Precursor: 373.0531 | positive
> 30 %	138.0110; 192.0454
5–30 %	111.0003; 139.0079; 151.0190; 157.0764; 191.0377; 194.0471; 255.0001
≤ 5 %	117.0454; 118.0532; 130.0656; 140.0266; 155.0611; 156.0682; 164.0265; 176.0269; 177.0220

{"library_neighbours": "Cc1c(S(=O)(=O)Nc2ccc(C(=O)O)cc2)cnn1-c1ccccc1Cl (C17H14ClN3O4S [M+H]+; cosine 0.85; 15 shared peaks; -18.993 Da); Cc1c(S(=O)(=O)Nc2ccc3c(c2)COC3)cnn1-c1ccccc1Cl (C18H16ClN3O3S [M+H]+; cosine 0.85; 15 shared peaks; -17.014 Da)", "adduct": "[M+H]+", "formula": "C17H13ClN4O2S", "fragments": "191.0377 C10H8ClN2+, 157.0764 C10H9N2+, 111.0003 C6H4Cl+", "smiles": "Cc1c(S(=O)(=O)Nc2ccccc2C#N)cnn1-c1ccccc1Cl", "instrument": "Bruker timsTOF Pro 2", "collision_energy": "40 eV", "ccs": "179.7"}
